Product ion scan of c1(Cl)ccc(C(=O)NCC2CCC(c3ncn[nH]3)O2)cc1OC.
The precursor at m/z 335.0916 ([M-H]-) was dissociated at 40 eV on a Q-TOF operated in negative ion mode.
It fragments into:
strong (>30%): 108.0564 [C5H6N3-]
medium (5-30%): 96.0197 [C3H2N3O-] 184.0157 196.0171 [C9H7ClNO2-] 210.0319 [C10H9ClNO2-] 226.0266 252.0425 [C12H11ClNO3-] 335.0918 [C15H16ClN4O3-]
CCS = 175.1
